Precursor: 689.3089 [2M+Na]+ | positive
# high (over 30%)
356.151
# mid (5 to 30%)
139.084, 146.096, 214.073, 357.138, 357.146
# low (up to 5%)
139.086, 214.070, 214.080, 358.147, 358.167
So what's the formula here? C16H20FN5O2. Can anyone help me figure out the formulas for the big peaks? 139.084 C5H12N2NaO+. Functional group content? amide, urea, benzene ring, pyrazole, aryl fluoride. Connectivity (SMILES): CCCNC(=O)CNC(=O)Nc1cc(C)n(-c2cccc(F)c2)n1. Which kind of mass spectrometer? Bruker timsTOF Pro 2. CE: 40 eV. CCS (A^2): 269.8.
